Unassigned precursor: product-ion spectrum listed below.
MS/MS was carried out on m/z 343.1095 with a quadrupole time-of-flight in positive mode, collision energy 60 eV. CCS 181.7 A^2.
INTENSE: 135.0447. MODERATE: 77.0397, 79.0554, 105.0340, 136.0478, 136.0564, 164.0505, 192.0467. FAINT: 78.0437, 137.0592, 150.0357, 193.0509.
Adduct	[M+H]+
Formula	C18H15FN2O4
Smiles	c12cc(C(=O)NCc3ccc4c(c3)OCO4)c(F)cc1NC(=O)CC2
